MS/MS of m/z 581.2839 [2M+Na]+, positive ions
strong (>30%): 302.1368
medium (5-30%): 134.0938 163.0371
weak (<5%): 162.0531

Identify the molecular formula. C15H21NO4. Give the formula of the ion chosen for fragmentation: C30H42N2NaO8+. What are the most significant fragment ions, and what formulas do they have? 302.1368 C15H21NNaO4+; 163.0371 C7H8NaO3+; 162.0531 C7H9NNaO2+; 134.0938 C7H13NNa+. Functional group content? carboxylic acid, amide, furan. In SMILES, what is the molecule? O=C(CCc1ccco1)NC1(C(=O)O)CCCCCC1. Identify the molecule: 1-[3-(furan-2-yl)propanamido]cycloheptane-1-carboxylic acid. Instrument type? Bruker timsTOF Pro 2. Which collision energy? 20/40/60 eV combined. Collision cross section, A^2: 233.8.
